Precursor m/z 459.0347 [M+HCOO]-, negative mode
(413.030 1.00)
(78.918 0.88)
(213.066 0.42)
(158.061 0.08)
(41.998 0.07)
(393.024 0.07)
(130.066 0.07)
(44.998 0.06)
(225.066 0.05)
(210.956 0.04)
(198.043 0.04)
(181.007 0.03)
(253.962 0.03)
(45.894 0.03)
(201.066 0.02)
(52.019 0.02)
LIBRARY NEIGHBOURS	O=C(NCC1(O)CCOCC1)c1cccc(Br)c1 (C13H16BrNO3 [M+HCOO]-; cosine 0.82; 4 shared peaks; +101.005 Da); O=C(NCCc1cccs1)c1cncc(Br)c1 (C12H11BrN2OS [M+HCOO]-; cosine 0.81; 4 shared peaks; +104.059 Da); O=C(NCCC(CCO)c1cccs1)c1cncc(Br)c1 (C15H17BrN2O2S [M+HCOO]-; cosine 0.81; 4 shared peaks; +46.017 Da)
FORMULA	C20H16BrFN2O2
FRAGMENTS	413.030 C20H15BrFN2O2-, 213.066 C12H9N2O2-, 158.061 C10H8NO-, 78.918 Br-, 41.998 CNO-
DIAGNOSTIC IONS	78.918 = bromide, 41.998 = cyanate
SMILES	O=c1c2ccccc2c(C(=O)NC2CC2c2ccc(Br)c(F)c2)cn1C
INSTRUMENT	Orbitrap ID-X
COLLISION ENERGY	merged NCE 15/20/60
